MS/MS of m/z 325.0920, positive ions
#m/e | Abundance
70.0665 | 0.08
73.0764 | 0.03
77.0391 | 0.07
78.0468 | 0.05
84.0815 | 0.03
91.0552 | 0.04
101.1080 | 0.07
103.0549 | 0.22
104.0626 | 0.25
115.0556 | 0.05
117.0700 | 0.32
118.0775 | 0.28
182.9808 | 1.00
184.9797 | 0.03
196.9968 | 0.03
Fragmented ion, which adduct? [M+H]+. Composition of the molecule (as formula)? C15H21BrN2O. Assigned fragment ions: 182.9808 C8H8Br+; 118.0775 C9H10+; 117.0700 C9H9+. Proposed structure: c1(Br)ccc(CCC(=O)N(C)C2CCNC2)cc1C. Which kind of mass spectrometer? Bruker timsTOF Pro 2. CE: 60 eV. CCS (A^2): 167.0.
